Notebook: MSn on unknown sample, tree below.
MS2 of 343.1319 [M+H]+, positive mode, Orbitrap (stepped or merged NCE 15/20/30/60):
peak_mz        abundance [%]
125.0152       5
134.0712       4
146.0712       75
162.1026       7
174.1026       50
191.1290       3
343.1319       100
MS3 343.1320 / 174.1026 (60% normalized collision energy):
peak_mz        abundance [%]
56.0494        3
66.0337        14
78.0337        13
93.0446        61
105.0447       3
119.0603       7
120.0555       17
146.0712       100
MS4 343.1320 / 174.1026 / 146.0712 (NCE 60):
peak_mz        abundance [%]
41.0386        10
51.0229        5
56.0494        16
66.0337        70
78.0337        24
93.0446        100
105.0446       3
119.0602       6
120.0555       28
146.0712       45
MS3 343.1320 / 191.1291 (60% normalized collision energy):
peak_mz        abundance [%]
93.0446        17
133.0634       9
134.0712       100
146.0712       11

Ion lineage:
C18H20ClN4O+, minus C8H8ClNO gives C10H12N3+, minus C2H4 gives C8H8N3+
C18H20ClN4O+, minus C8H5ClO gives C10H15N4+
1. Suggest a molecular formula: C18H19ClN4O
2. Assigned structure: CCn1c(CCNC(=O)Cc2ccc(Cl)cc2)nc2cccnc21
3. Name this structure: 2-(4-CHLOROPHENYL)-N-(2-{3-ETHYL-3H-IMIDAZO[4,5-B]PYRIDIN-2-YL}ETHYL)ACETAMIDE
